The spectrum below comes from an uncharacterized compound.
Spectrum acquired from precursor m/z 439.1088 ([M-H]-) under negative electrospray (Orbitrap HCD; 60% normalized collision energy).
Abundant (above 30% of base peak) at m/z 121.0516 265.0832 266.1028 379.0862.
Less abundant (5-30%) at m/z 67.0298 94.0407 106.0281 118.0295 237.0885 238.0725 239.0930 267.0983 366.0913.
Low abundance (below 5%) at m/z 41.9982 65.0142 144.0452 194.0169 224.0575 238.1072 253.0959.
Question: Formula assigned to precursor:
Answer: C21H17ClFN6O2-
Question: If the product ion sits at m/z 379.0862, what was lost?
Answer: C2H4O2
Question: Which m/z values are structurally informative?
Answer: 41.9982 = cyanate
Question: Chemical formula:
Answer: C21H18ClFN6O2
Question: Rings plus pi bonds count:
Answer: 15
Question: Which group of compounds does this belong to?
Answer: Organoheterocyclic compounds > Diazines > Pyrimidines and pyrimidine derivatives
Question: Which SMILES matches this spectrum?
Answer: Cn1nccc1Nc1nccc(-c2ccn(C(CO)c3ccc(Cl)c(F)c3)c(=O)c2)n1
Question: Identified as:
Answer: Ravoxertinib
